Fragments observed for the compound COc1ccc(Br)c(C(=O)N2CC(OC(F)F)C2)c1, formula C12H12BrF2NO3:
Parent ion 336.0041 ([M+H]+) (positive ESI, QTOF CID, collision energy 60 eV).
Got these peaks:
75.0242 (3) (C3H4FO+)
76.0316 (4) (C3H5FO+)
77.0395 (18) (C3H6FO+)
78.0472 (51) (C3H7FO+)
92.0262 (3)
107.0494 (7) (C7H7O+)
120.0450 (15)
133.0520 (3) (C8H7NO+)
135.0451 (4)
141.9420 (6)
148.0397 (18) (C8H6NO2+)
154.9498 (55)
156.9649 (6) (C6H6Br+)
169.9367 (100) (C6H3BrO+)
182.9554 (4)
184.9600 (37) (C7H6BrO+)
212.9554 (19)
